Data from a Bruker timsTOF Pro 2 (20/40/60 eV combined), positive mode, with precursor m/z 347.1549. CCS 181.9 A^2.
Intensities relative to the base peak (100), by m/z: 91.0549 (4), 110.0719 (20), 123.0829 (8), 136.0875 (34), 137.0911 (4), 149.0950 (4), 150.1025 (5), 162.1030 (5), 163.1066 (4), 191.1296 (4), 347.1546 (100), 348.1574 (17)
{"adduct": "[M+H]+", "precursor_ion": "C17H23N4O2S+", "formula": "C17H22N4O2S", "rdbe": "9", "smiles": "Cc1cccc(S(=O)(=O)N2CCCC(c3nnc4n3CCC4)C2)c1", "name": "1-(3-methylbenzenesulfonyl)-3-{5H,6H,7H-pyrrolo[2,1-c][1,2,4]triazol-3-yl}piperidine"}
